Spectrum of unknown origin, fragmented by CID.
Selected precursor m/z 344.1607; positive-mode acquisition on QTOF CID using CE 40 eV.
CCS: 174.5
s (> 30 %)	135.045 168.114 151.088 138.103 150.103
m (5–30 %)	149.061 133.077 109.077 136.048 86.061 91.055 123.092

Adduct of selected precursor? [M+H]+. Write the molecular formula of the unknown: C18H21N3O4. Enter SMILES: Cn1nccc1C1OCCC1NC(=O)CCc1cccc2c1OCO2. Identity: 3-(1,3-dioxaindan-4-yl)-N-[(2S,3S)-2-(1-methyl-1H-pyrazol-5-yl)oxolan-3-yl]propanamide.
